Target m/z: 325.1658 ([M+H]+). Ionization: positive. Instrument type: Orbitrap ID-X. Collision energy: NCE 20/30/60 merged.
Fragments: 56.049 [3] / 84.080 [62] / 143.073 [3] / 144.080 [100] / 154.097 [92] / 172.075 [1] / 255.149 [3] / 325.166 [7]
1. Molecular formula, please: C18H20N4O2
2. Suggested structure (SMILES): Cc1cccc2c(CC(=O)N3CCCCC3c3ncon3)c[nH]c12
